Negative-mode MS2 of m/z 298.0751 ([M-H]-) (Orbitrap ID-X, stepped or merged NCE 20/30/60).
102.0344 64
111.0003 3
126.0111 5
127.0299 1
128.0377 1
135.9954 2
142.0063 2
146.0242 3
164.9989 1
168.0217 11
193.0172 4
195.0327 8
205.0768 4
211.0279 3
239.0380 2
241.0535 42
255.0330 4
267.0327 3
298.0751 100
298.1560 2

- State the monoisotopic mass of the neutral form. 299.0825
- Give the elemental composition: C16H14ClN3O
- Give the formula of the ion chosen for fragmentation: C16H13ClN3O-
- Which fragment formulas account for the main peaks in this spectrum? 267.0327 C15H8ClN2O-, 255.0330 C14H8ClN2O-, 241.0535 C14H10ClN2-, 205.0768 C14H9N2-, 195.0327 C9H8ClN2O-, 168.0217 C8H7ClNO-, 126.0111 C6H5ClN-, 102.0344 C7H4N-
- Tentative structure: CNC(=O)c1cc(Cl)ccc1NCc1ccc(C#N)cc1
